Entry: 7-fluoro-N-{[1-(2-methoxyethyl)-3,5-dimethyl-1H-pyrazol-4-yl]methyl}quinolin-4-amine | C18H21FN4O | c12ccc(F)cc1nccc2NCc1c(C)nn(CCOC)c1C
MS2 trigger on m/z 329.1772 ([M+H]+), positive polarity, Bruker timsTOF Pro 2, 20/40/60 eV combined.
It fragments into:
strong (>30%): 167.1193 [C9H15N2O+]
medium (5-30%): 109.0770 135.0927
weak (<5%): 329.1779 [C18H22FN4O+]
